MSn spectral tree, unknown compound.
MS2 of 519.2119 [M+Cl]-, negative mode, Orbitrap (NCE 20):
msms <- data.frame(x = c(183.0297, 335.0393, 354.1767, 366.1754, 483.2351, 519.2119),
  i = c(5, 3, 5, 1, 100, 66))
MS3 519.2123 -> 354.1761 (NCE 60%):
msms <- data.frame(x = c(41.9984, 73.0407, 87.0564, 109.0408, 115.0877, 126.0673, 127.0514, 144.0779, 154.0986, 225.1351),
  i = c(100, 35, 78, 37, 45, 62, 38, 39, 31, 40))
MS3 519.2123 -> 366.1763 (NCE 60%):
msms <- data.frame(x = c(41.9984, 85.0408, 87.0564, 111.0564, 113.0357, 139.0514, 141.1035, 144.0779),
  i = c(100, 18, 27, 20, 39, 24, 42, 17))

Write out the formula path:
C24H32ClN6O5- -(C8H8ClN)-> C16H24N5O5-
Q: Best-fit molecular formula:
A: C24H32N6O5
Q: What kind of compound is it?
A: Organic acids and derivatives > Carboxylic acids and derivatives > Amino acids, peptides, and analogues
Q: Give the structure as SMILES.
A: CC1NC(=O)CNC(=O)C(C(C)C)NC(=O)C(C)NC(=O)C(Cc2c[nH]c3ccccc23)NC1=O
